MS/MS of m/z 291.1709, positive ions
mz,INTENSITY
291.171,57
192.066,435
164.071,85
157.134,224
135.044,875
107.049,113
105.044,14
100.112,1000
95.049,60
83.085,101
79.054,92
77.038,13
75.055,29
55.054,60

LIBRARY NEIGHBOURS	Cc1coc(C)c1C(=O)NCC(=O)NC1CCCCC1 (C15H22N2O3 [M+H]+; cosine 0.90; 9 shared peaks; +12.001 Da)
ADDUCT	[M+H]+
NEUTRAL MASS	290.1630
FORMULA	C16H22N2O3
FRAGMENTS	192.066 C10H10NO3+; 135.044 C8H7O2+; 100.112 C6H14N+
NAME	N-cyclohexyl-2-[(2-hydroxy-5-methylphenyl)formamido]acetamide
SMILES	Cc1ccc(O)c(C(=O)NCC(=O)NC2CCCCC2)c1
INSTRUMENT	Orbitrap ID-X
COLLISION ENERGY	NCE 15/20/60 merged
